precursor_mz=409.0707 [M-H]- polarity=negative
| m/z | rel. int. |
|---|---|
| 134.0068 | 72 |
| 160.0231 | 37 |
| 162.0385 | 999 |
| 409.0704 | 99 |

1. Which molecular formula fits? C18H19FN2O4S2
2. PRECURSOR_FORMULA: C18H18FN2O4S2-
3. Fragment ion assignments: 162.0385 C9H8NS-; 160.0231 C9H6NS-; 134.0068 C7H4NS-
4. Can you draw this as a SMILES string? s1c(C(C)CNS(=O)(=O)c2cc(OC)c(OC)cc2F)nc2ccccc12
5. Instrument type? Bruker timsTOF Pro 2
6. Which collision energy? stepped 20/40/60 eV
7. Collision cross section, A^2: 195.6
